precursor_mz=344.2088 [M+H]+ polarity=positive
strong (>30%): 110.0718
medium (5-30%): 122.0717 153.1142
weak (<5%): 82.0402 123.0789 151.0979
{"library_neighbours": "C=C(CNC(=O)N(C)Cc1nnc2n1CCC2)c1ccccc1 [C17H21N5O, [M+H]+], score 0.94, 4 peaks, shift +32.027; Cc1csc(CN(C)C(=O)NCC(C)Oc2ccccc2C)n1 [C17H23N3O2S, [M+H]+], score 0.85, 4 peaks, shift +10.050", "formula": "C18H25N5O2", "smiles": "Cc1cccc(C)c1OCCNC(=O)N(C)Cc1nnc2n1CCC2", "instrument": "Bruker timsTOF Pro 2", "collision_energy": "40 eV", "ccs": "183.8"}
